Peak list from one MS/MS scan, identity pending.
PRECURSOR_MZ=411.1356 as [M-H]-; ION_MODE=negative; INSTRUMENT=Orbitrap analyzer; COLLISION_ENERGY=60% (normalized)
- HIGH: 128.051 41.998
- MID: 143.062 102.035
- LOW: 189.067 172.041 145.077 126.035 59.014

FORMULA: C25H20N2O4
SMILES: N#Cc1ccc(C(CC(=O)O)NC(=O)OCC2c3ccccc3-c3ccccc32)cc1
